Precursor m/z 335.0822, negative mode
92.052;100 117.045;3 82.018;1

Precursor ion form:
[M-H]-
Exact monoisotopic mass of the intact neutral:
336.0892
Formula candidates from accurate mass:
C14H16N4O4S (+0.7 ppm), C9H11F3N8O3 (-3.4 ppm), C13H19Cl2FN4O (-7.5 ppm); 93 CHNOPSFCl formulas within 10 ppm
Determine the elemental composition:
C14H16N4O4S
Groups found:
amide, lactam, sulfone, benzene ring
Structure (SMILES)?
O=C(NC1CCS(=O)(=O)C1)C1=NN(c2ccccc2)C(=O)CN1
Which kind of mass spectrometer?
Bruker timsTOF Pro 2
Which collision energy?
60 eV
Collision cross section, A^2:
181.8
